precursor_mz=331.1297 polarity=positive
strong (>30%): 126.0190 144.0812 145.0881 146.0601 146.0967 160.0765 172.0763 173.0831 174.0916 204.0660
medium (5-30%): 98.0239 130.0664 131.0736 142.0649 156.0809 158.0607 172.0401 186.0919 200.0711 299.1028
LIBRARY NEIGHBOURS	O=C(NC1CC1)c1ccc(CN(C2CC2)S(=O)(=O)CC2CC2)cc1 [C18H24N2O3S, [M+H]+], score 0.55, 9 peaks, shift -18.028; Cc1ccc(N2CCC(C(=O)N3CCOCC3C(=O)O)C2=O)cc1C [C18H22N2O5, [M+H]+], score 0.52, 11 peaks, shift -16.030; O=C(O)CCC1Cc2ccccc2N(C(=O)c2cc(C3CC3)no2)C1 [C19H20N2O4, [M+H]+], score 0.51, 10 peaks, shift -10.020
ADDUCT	[M+H]+
CANDIDATE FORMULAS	C10H16ClFN10 (-2.3 ppm), C17H18N2O5 (+2.6 ppm), C9H22N4O7S (+4.6 ppm), C20H23ClS (+4.6 ppm), C10H18F4N6S (-7.7 ppm); 63 CHNOPSFCl formulas within 10 ppm
FORMULA	C17H18N2O5
NAME	methyl 1-(3-methoxy-1,2-oxazole-5-carbonyl)-8-methyl-1,2,3,4-tetrahydroquinoline-6-carboxylate
SMILES	COC(=O)c1cc(C)c2c(c1)CCCN2C(=O)c1cc(OC)no1
INSTRUMENT	Bruker timsTOF Pro 2
COLLISION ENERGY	40 eV
CCS	177.4
